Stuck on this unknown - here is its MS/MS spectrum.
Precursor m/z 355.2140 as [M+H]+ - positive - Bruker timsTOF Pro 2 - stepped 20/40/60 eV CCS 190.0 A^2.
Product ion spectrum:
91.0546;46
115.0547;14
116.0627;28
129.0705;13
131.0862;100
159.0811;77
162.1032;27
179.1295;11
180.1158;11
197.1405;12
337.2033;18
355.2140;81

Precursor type [M+H]+; M(neutral) = 355.2140 - 1.0073 = 354.2067 Da.
My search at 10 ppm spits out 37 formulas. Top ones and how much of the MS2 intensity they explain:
C17H27FN4O3 0.0 ppm, 100%
C20H26N4O2 +3.2 ppm, 100%
C15H27ClN8 +5.7 ppm, 89%
C17H30N4O2S -6.3 ppm, 95%
C13H23FN10O +7.6 ppm, 97%
Fragment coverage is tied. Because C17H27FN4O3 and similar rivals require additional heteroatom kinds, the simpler C20H26N4O2 is chosen (+3.2 ppm; RDBE 10).
Reading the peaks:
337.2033 C20H25N4O+, loss of water (H2O)
197.1405 C9H17N4O+, loss of C11H10O
162.1032 C9H12N3+, loss of C11H15NO2
159.0811 C11H11O+, loss of C9H16N4O
131.0862 C10H11+, loss of C10H16N4O2
129.0705 C10H9+, loss of C10H18N4O2
116.0627 C9H8+, loss of C11H19N4O2
115.0547 C9H7+, loss of C11H20N4O2
91.0546 C7H7+, loss of C13H20N4O2; benzyl/tropylium
Each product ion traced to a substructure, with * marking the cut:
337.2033 *C1CC(c2nncn2C)CC1CNC(=O)c1cc(C)ccc1C1CC1
197.1405 *NCC1CC(c2nncn2C)CC1O
162.1032 *CC1CC(c2nncn2C)CC1*
159.0811 *C(=O)c1cc(C)ccc1C1CC1
The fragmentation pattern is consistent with Cc1ccc(C2CC2)c(C(=O)NCC2CC(c3nncn3C)CC2O)c1, formula C20H26N4O2.
